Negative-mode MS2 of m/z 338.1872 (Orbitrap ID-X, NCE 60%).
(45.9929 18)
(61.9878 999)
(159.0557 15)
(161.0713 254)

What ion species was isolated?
[M-H]-
What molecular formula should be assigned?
C20H25N3O2
Identify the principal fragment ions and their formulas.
161.0713 C9H9N2O-
For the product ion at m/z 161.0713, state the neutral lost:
C11H15NO
What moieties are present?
lactam, urea, benzene ring
Tentative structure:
O=C(Nc1ccc2c(c1)C(=O)NCC2)NC1CC2CC1C1CCCC21
